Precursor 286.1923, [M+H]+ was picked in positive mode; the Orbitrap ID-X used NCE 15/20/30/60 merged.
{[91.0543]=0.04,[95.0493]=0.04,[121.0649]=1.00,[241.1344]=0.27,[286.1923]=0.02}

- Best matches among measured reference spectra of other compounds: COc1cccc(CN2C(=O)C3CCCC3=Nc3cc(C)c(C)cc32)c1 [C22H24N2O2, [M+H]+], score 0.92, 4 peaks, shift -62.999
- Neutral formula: C17H23N3O
- What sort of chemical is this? Benzene and substituted derivatives / Benzylamines
- Contained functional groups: methoxy, tertiary amine, benzene ring, pyridine
- State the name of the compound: Mepyramine
- Compound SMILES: COc1ccc(CN(CCN(C)C)c2ccccn2)cc1
